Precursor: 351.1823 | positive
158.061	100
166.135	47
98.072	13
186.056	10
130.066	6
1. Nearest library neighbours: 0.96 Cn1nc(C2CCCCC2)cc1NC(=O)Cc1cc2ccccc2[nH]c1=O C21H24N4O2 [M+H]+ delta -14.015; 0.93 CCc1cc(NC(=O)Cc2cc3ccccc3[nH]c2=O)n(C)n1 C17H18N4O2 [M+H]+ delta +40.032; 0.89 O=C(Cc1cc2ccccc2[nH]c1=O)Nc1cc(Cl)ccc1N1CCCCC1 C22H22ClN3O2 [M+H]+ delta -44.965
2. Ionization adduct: [M+H]+
3. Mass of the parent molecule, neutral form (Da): 350.1743
4. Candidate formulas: C13H22N10S (+0.2 ppm), C20H22N4O2 (+2.1 ppm), C12H26F4N4OS (-3.8 ppm); 47 CHNOPSFCl formulas within 10 ppm
5. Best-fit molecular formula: C20H22N4O2
6. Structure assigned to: N-(3-cyclopentyl-1-methyl-1H-pyrazol-5-yl)-2-(2-oxo-1,2-dihydroquinolin-3-yl)acetamide
7. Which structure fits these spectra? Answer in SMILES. [nH]1c(=O)c(CC(=O)Nc2cc(C3CCCC3)nn2C)cc2ccccc12
8. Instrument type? Bruker timsTOF Pro 2
9. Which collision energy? 40 eV
10. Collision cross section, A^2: 191.9
